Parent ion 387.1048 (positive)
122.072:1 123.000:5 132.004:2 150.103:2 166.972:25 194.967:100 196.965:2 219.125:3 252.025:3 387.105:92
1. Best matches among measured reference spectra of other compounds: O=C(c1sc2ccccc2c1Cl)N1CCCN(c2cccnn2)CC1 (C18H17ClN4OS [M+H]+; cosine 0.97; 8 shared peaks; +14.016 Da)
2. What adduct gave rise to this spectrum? [M+H]+
3. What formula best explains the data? C19H19ClN4OS
4. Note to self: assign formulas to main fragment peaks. 194.967 C9H4ClOS+; 166.972 C8H4ClS+
5. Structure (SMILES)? Cc1ccc(N2CCCN(C(=O)c3sc4ccccc4c3Cl)CC2)nn1
6. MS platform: Bruker timsTOF Pro 2
7. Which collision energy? 20/40/60 eV combined
8. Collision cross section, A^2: 184.0
